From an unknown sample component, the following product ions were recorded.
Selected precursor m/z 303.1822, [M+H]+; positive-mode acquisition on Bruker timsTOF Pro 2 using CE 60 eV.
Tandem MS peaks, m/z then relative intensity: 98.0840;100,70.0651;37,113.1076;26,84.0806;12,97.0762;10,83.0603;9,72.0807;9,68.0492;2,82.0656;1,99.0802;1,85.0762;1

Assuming [M+H]+, subtracting the adduct gives 303.1822 - 1.0073 = 302.1749 Da for the neutral.
formula_candidates=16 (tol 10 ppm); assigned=C16H22N4O2; error=+2.1 ppm; rdbe=8
Fragments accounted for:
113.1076 C6H13N2+, loss of C10H10N2O2
98.0840 C5H10N2+, loss of C11H13N2O2
97.0762 C5H9N2+, loss of C11H14N2O2
84.0806 C5H10N+, loss of C11H13N3O2
70.0651 C4H8N+, loss of C12H15N3O2
Hence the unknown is COc1cc(-c2noc(CN3CCNC(C)C3)n2)ccc1C, corresponding to C16H22N4O2.
